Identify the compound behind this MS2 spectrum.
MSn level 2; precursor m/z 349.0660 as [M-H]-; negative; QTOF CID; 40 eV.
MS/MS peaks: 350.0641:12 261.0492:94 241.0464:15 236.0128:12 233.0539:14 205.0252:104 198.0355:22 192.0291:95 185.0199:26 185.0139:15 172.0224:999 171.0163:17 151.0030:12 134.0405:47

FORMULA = C16H15FN2O4S
SMILES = O=C(O)C1CN(C(=O)c2csc(Cc3ccccc3F)n2)CCO1
